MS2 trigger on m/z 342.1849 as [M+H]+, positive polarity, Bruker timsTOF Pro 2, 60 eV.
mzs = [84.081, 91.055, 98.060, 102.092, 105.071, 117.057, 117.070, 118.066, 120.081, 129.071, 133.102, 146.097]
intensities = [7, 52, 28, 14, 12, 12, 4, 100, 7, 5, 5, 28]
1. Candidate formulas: C16H27N3O3S (+0.9 ppm), C14H29FNO5P (+2.6 ppm), C19H23F4N (+2.8 ppm), C11H25F2N7OS (-9.7 ppm); 39 CHNOPSFCl formulas within 10 ppm
2. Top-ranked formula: C16H27N3O3S
3. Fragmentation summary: 146.097 C10H12N+; 118.066 C8H8N+; 117.057 C8H7N+; 105.071 C8H9+; 102.092 C5H12NO+; 98.060 C5H8NO+; 91.055 C7H7+; 84.081 C5H10N+
4. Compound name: N-{2-amino-2-[4-(propan-2-yl)phenyl]ethyl}-2-methylmorpholine-4-sulfonamide
5. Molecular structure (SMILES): CC1CN(S(=O)(=O)NCC(N)c2ccc(C(C)C)cc2)CCO1
